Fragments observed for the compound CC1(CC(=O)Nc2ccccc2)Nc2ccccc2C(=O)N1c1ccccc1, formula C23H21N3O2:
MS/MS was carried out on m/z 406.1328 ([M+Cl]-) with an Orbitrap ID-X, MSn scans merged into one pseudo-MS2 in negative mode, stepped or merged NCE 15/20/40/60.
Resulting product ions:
41.003 / 2
65.998 / 17
92.050 / 67
115.043 / 10
134.061 / 5
143.038 / 3
157.053 / 2
158.061 / 99
251.119 / 100
370.155 / 34
406.130 / 6
